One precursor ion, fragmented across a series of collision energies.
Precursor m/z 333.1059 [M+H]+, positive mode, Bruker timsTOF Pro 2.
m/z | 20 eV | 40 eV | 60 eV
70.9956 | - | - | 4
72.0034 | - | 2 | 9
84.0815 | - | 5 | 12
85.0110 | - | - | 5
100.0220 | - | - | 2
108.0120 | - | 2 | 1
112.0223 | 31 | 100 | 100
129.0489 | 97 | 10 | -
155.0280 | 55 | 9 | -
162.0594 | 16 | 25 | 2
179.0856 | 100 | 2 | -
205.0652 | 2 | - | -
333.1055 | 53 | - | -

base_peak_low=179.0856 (C6H15N2O2S+); base_peak_high=112.0223 (C5H6NS+)
1. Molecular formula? C12H20N4O3S2
2. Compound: 1-(1-methanesulfonylpiperidin-3-yl)-3-[(4-methyl-1,3-thiazol-2-yl)methyl]urea
3. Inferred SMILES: Cc1csc(CNC(=O)NC2CCCN(S(C)(=O)=O)C2)n1
